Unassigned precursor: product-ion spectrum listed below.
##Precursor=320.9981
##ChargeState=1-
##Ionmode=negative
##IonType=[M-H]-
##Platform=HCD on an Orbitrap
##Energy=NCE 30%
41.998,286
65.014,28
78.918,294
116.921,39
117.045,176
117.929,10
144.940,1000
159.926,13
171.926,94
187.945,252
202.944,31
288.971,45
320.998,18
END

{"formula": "C12H11BrN4O2", "smiles": "O=C(NN=Cc1ccccc1OC)c1[nH]ncc1Br"}
